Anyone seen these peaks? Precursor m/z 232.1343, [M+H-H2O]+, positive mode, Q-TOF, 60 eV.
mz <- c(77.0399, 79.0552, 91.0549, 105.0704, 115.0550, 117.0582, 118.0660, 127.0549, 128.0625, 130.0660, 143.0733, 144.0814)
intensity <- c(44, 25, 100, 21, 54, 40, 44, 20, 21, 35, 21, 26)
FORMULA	C14H19NO3
SMILES	Cc1cc(C)c(NC(=O)C2CCCO2)cc1CO
NAME	(2S)-N-[5-(hydroxymethyl)-2,4-dimethylphenyl]oxolane-2-carboxamide
